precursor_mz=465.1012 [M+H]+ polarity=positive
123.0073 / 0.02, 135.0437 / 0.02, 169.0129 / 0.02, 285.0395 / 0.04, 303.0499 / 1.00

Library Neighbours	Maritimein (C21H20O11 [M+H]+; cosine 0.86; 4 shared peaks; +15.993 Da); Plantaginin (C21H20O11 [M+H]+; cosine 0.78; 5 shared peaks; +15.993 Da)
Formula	C21H20O12
Precursor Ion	C21H21O12+
Neutral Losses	C6H10O5 (an anhydrohexose) to 303.0499; C6H12O6 (a hexose) to 285.0395
Class	Phenylpropanoids and polyketides > Flavonoids
Np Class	Shikimates and Phenylpropanoids; Flavonoids
Smiles	O=c1cc(-c2ccc(O)c(O)c2)oc2cc(OC3OC(CO)C(O)C(O)C3O)c(O)c(O)c12
Name	6-Hydroxyluteolin 7-glucoside
Reported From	Globularia alypum, Salvia rosmarinus and others
Instrument	Orbitrap ID-X
Collision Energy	NCE 60
